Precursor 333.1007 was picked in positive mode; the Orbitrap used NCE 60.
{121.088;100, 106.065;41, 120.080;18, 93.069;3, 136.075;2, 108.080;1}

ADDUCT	[M+H]+
NEUTRAL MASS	332.0943
FORMULA	C15H16N4O3S
GROUPS	aniline nitrogen, sulfonamide, benzene ring
SMILES	Cc1ccc(NS(=O)(=O)c2cc3c(=O)n(C)ncn3c2)cc1C
NAME	N-(3,4-DIMETHYLPHENYL)-2-METHYL-1-OXO-1H,2H-PYRROLO[1,2-D][1,2,4]TRIAZINE-7-SULFONAMIDE
